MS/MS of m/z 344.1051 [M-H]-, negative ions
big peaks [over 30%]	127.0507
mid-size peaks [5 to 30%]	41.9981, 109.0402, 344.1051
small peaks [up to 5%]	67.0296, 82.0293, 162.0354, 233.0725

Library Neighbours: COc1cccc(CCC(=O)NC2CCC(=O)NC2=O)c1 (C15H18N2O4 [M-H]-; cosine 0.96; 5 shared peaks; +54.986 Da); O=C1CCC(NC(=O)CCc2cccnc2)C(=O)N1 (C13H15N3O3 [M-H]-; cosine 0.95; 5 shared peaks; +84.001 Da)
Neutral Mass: 345.1125
Candidate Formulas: C9H17F6N3O4 (+0.1 ppm), C17H16FN3O4 (-0.3 ppm), C10H13F6N7 (-3.7 ppm), C11H20N7O2PS (-3.8 ppm), C13H25Cl2NO5 (+4.1 ppm); 43 CHNOPSFCl formulas within 5 ppm
Formula: C17H16FN3O4
Fragments: 127.0507 C5H7N2O2-, 109.0402 C5H5N2O-, 82.0293 C4H4NO-, 41.9981 CNO-
Groups: amide; imide; benzene ring; aryl fluoride
Smiles: O=C1CCC(NC(=O)CCc2ncc(-c3ccc(F)cc3)o2)C(=O)N1
Instrument: Orbitrap ID-X
Collision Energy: stepped or merged NCE 20/30/60
